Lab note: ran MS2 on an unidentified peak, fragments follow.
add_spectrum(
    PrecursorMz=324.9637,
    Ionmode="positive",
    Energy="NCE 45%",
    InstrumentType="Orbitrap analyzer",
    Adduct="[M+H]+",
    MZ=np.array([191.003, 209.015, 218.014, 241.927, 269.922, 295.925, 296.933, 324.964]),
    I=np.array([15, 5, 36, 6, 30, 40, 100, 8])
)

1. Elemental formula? C12H9BrN2O2S
2. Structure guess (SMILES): CCOc1c(Br)ccc2c1sc1nc[nH]c(=O)c12
3. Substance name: 7-bromo-8-ethoxy[1]benzothieno[2,3-d]pyrimidin-4(3H)-one
